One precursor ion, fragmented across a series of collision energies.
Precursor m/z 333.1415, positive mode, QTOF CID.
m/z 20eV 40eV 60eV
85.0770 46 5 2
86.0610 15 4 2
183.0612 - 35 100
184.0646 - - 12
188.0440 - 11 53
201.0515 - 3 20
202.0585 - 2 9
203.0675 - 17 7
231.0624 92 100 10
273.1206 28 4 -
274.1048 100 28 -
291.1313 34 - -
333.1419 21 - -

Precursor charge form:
[M+H]+
Top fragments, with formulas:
291.1313 C16H17F2N2O+, 274.1048 C16H14F2NO+, 273.1206 C16H15F2N2+, 231.0624 C14H9F2O+, 203.0675 C13H9F2+, 201.0515 C13H7F2+, 188.0440 C12H6F2+, 86.0610 C4H8NO+
Which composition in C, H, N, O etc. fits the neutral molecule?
C18H18F2N2O2
Assigned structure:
CC(=O)NCCNC(=O)c1ccc(-c2ccc(F)cc2C)c(F)c1
